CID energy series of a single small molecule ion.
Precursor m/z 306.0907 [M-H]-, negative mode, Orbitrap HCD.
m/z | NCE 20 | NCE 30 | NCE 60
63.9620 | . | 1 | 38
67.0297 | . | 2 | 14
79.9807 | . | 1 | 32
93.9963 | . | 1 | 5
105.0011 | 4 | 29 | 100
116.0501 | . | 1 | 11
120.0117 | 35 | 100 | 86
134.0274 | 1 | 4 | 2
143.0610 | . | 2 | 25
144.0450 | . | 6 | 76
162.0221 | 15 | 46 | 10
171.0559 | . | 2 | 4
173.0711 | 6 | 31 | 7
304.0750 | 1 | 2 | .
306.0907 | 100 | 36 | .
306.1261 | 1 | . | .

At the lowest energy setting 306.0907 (C14H16N3O3S-) is the base peak; at the highest, 105.0011 (C3H5O2S-) is.
Fragments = 173.0711 C10H9N2O-, 162.0221 C5H8NO3S-, 143.0610 C9H7N2-, 120.0117 C3H6NO2S-, 116.0501 C8H6N-, 105.0011 C3H5O2S-, 79.9807 H2NO2S-, 67.0297 C3H3N2-
Formula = C14H17N3O3S
Smiles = O=S(=O)(NCC(O)c1ccc(-n2cccn2)cc1)C1CC1
